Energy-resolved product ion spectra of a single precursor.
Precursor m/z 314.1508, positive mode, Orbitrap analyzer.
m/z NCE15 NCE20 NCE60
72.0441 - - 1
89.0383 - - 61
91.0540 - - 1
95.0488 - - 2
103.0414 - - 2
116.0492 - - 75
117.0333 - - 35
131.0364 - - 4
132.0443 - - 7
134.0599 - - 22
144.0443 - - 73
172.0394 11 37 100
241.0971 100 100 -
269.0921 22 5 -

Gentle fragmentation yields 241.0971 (C14H13N2O2+) as the main ion, while stronger fragmentation makes 172.0394 (C10H6NO2+) the main ion.
1. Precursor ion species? [M+H]+
2. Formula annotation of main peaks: 269.0921 C15H13N2O3+, 241.0971 C14H13N2O2+, 172.0394 C10H6NO2+, 144.0443 C9H6NO+, 116.0492 C8H6N+
3. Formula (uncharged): C17H19N3O3
4. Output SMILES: CN(C)C(=O)C1CCCN1C(=O)c1ocnc1-c1ccccc1
